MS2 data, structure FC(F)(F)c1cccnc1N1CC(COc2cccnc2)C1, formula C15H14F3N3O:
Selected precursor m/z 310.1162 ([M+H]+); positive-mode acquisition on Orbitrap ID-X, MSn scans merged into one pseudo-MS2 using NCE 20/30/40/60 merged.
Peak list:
peaks <- data.frame(mz_array = c(310.116, 290.110, 215.079, 186.053, 175.048, 157.057, 148.076, 146.060, 146.021, 134.060, 133.052, 128.030, 117.057, 96.044, 91.054, 41.039),
  intensity_array = c(78, 28, 100, 15, 9, 15, 54, 48, 11, 28, 27, 31, 11, 26, 9, 10),
  ann = c("C15H15F3N3O+", "C15H14F2N3O+", "C10H10F3N2+", "C9H7F3N+", "C7H6F3N2+", "C7H7F2N2+", "C9H10NO+", "C9H8NO+", "C6H3F3N+", "C8H8NO+", "C8H7NO+", "C6H4F2N+", "C8H7N+", "C5H6NO+", NA, "C3H5+"))
